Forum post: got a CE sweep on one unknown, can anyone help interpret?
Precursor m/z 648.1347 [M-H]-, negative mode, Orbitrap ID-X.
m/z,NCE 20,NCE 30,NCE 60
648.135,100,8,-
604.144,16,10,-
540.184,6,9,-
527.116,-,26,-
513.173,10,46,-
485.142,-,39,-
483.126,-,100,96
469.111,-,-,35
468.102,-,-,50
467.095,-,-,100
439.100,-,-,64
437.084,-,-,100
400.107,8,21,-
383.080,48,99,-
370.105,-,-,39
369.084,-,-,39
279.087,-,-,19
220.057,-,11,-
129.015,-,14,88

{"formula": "C31H25F2N5O7S", "smiles": "COc1ncc(-c2ccc3c(Nc4cc(Oc5cc(F)cc(F)c5)cc(C(=O)O)c4)c(S(=O)(=O)NC4CC4)cnc3c2)c(OC)n1"}
